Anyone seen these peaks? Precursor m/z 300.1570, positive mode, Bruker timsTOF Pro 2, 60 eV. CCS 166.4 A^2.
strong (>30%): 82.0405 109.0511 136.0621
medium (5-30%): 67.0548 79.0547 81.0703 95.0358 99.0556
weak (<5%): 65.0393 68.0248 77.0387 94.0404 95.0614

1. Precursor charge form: [M+H]+
2. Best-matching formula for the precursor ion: C14H18N7O+
3. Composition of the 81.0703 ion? C6H9+
4. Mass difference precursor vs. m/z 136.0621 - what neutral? C9H12N2O
5. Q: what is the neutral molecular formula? C14H17N7O
6. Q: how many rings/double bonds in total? 10
7. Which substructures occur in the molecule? aniline nitrogen
8. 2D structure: Cc1nnc(CC2CCC(Nc3nccn4cnnc34)C2)o1
